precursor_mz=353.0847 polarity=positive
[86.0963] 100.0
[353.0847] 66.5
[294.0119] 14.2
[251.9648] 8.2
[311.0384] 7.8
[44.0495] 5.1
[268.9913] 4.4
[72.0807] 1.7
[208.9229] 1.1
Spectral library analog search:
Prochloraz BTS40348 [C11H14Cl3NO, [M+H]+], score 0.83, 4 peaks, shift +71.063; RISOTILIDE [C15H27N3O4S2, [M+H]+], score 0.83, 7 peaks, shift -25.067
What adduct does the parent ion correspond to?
[M+H]+
neutral_monoisotopic_mass:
352.0779
Possible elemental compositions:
C10H21ClO11 (+0.5 ppm), C13H16N6O2S2 (-0.5 ppm), C14H22Cl2N2O2S (-1.4 ppm), C15H17ClN4O2S (+3.8 ppm), C14H17N4O3PS (+4.3 ppm); 65 CHNOPSFCl formulas within 5 ppm
Determine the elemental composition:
C14H22Cl2N2O2S
Annotated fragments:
294.0119 C11H14Cl2NO2S+; 251.9648 C8H8Cl2NO2S+; 86.0963 C5H12N+
What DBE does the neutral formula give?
4
Structure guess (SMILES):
CC(C)NCCN(C(C)C)S(=O)(=O)c1ccc(Cl)cc1Cl
Which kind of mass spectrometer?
Orbitrap ID-X
CE:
20% (normalized)
